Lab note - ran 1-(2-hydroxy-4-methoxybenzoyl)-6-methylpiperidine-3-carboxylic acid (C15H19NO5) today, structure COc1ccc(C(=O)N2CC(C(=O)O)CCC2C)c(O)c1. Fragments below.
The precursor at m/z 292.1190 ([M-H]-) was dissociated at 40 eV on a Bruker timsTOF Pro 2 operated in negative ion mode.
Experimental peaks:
91.0186=8 [C6H3O-], 108.0221=25 [C6H4O2-], 121.0297=2 [C7H5O2-], 123.0449=4 [C7H7O2-], 133.0168=6 [C7H3NO2-], 135.0089=100 [C7H3O3-], 142.0881=56 [C7H12NO2-], 148.0407=8 [C8H6NO2-], 151.0271=9 [C7H5NO3-], 166.0513=13 [C8H8NO3-], 178.0517=27 [C9H8NO3-], 192.0667=34 [C10H10NO3-], 218.0847=3 [C12H12NO3-], 233.1060=15 [C13H15NO3-], 248.1301=29 [C14H18NO3-]
